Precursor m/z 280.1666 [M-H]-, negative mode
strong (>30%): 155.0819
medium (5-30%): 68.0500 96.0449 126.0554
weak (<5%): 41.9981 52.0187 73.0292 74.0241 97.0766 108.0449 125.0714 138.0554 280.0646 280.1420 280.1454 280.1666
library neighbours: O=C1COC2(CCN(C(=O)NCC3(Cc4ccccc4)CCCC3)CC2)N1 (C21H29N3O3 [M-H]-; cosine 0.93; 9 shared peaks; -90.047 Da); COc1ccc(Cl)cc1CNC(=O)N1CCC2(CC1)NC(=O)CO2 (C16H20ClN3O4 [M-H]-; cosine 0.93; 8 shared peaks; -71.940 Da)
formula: C14H23N3O3
smiles: O=C1COC2(CCN(C(=O)NC3CCCCC3)CC2)N1
instrument: Orbitrap ID-X
collision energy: stepped or merged NCE 20/30/60
